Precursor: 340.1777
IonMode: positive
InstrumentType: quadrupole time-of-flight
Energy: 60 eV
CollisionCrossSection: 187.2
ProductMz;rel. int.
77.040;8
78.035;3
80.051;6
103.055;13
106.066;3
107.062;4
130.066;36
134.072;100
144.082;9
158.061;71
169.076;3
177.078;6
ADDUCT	[M+H]+
CANDIDATE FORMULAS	C18H21N5O2 (+2.6 ppm), C16H31Cl2NO2 (-8.1 ppm), C11H26FN7S2 (+8.6 ppm); 33 CHNOPSFCl formulas within 10 ppm
FORMULA	C18H21N5O2
FRAGMENTS	177.078 C8H9N4O+, 158.061 C10H8NO+, 134.072 C7H8N3+, 130.066 C9H8N+, 77.040 C6H5+
SMILES	COCc1nc2n(n1)CC(NC(=O)c1c[nH]c3cc(C)ccc13)CC2
